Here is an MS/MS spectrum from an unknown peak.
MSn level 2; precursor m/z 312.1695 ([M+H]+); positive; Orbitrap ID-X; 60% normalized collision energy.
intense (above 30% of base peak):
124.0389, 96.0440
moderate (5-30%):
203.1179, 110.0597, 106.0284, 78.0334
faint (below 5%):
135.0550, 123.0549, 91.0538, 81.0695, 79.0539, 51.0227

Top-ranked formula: C18H21N3O2. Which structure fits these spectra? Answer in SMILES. Cc1cc(OCC2CCN(C(=O)c3ccccn3)CC2)ccn1.
